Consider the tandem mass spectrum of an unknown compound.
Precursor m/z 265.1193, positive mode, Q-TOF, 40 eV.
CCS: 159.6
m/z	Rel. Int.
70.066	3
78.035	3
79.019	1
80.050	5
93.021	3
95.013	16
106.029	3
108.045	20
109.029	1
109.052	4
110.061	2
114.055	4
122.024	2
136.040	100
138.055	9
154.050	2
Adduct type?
[M+H]+
Precursor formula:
C13H17N2O4+
What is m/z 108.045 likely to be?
C6H6NO+
Neutral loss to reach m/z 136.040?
C6H11NO2
Anyone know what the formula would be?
C13H16N2O4
How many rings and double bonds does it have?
7
Compound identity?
2-[1-(6-methoxypyridine-3-carbonyl)pyrrolidin-2-yl]acetic acid
Give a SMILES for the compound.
COc1ccc(C(=O)N2CCCC2CC(=O)O)cn1
